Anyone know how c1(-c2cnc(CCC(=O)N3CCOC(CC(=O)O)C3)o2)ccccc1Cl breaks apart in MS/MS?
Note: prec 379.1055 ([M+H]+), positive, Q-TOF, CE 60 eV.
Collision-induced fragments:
High, 30-100%	137.016
Mid, 5-30%	101.039, 102.047, 138.995, 192.022 [C10H7ClNO+]
Low, 0-5%	115.055, 116.062, 151.031, 206.038 [C11H9ClNO+]
CCS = 191.3
